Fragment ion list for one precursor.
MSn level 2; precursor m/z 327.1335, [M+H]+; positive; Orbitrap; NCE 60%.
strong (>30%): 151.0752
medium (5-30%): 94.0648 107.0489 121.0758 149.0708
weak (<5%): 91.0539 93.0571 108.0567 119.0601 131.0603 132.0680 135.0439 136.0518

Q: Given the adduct [M+H]+, what is the neutral mass? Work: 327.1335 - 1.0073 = 326.1262 Da.
Against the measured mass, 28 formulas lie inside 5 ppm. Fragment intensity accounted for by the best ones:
C13H19ClN6O2 +1.3 ppm, 100%
C18H18N2O4 -1.3 ppm, 100%
C12H19N6O3P +1.8 ppm, 100%
C11H15FN8O3 +3.4 ppm, 100%
Coverage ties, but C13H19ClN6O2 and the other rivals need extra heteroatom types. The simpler C18H18N2O4 is right (-1.3 ppm; RDBE 11).
Fragment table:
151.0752 C9H11O2+, loss of C9H8N2O2
149.0708 C8H9N2O+, loss of C10H10O3
121.0758 C7H9N2+, loss of C11H10O4
107.0489 C7H7O+, loss of C11H12N2O3; hydroxybenzyl
94.0648 C6H8N+, loss of C12H11NO4
Parts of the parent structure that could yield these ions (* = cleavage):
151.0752 *Cc1ccc(OC)c(OC)c1
149.0708 *N1CC(=O)Nc2ccccc21
94.0648 *Nc1ccccc1*
Result: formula C18H18N2O4, SMILES COc1ccc(CC(=O)N2CC(=O)Nc3ccccc32)cc1OC
